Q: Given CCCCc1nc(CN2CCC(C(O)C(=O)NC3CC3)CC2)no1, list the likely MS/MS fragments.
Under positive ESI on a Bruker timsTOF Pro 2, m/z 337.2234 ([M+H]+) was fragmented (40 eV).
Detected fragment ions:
126.092 999 C7H12NO+
211.145 501 C11H19N2O2+
168.102 268 C9H14NO2+
98.096 191 C6H12N+
108.081 86 C7H10N+
182.118 80 C10H16NO2+
128.108 72 C7H14NO+
97.065 71 C6H9O+
70.065 56 C4H8N+
96.081 55 C6H10N+
CCS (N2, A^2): 185.9
